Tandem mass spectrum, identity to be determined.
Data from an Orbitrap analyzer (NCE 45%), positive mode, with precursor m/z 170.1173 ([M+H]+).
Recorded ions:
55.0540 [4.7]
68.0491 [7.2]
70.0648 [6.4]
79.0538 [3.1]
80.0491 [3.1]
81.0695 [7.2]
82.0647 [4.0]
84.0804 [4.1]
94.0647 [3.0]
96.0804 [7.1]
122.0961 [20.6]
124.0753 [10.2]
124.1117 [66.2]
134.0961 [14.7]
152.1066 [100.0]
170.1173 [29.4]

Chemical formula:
C9H15NO2
Q: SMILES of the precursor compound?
O=C(O)C1CC2CCCCN2C1
